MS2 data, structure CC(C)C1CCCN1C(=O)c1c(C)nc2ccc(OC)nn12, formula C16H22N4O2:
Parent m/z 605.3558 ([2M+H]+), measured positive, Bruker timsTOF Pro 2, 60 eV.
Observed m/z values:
- 135.0547/2
- 162.0677/5 C8H8N3O+
- 190.0616/10 C9H8N3O2+
- 192.0751/4 C9H10N3O2+
- 303.1833/100 C16H23N4O2+
